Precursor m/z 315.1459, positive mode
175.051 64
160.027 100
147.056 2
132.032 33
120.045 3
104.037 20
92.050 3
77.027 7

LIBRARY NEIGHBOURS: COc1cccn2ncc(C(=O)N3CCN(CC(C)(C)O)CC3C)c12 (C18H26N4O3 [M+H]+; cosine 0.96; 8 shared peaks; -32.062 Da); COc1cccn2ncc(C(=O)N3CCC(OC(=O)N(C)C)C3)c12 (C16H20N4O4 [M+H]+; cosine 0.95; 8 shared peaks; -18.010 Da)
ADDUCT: [M+H]+
CANDIDATE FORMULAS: C16H18N4O3 (+2.3 ppm), C11H18F4N4O2 (+6.5 ppm), C13H19F5N2O (-10.0 ppm); 41 CHNOPSFCl formulas within 10 ppm
FORMULA: C16H18N4O3
SMILES: COc1cccn2ncc(C(=O)N3CC(=O)N(CC4CC4)C3)c12
NAME: 3-(cyclopropylmethyl)-1-{4-methoxypyrazolo[1,5-a]pyridine-3-carbonyl}imidazolidin-4-one
INSTRUMENT: Bruker timsTOF Pro 2
COLLISION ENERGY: 60 eV
CCS: 175.2
